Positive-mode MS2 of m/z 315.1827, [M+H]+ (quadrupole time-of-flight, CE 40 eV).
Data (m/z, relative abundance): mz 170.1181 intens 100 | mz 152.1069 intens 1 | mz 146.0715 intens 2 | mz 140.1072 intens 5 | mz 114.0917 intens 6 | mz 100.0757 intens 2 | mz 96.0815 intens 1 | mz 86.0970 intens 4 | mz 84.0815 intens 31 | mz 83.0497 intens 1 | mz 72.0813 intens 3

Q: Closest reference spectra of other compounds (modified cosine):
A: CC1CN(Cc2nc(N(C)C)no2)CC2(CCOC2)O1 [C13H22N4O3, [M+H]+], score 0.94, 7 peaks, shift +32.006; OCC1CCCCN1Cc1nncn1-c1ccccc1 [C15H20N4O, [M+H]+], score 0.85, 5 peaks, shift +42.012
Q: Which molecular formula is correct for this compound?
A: C17H22N4O2
Q: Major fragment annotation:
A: 170.1181 C9H16NO2+, 114.0917 C6H12NO+, 84.0815 C5H10N+
Q: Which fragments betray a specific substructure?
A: 100.0757 = methylene-morpholinium
Q: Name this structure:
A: 7-methyl-9-[(1-phenyl-1H-1,2,4-triazol-5-yl)methyl]-2,6-dioxa-9-azaspiro[4.5]decane
Q: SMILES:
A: CC1CN(Cc2ncnn2-c2ccccc2)CC2(CCOC2)O1
